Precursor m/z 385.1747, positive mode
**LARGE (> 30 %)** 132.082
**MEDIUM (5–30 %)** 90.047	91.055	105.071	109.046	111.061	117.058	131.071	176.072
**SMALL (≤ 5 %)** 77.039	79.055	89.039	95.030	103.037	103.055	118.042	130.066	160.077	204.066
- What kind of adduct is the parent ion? [M+H]+
- Monoisotopic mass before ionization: 384.1661
- Which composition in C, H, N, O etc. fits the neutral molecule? C19H23F3N2O3
- Note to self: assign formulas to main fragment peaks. 204.066 C11H10NO3+
- Annotation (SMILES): CN(C(=O)Cc1ccc(N2CCOC2=O)cc1)C1CCC(C(F)(F)F)CC1
- Which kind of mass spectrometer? Bruker timsTOF Pro 2
- Collision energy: 60 eV
- CCS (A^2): 197.3
